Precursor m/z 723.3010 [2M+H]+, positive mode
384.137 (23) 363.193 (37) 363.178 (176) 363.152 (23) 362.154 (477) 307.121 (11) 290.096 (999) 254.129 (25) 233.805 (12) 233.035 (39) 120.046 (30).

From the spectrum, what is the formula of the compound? C18H23N3O3S
List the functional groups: amide; methoxy; aniline nitrogen; benzene ring; morpholine; thiazole
Translate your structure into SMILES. COc1ccc(Nc2nc(C(=O)N3CC(C)OCC3(C)C)cs2)cc1
Instrument: Bruker timsTOF Pro 2
Which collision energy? 40 eV
Collision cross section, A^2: 278.3
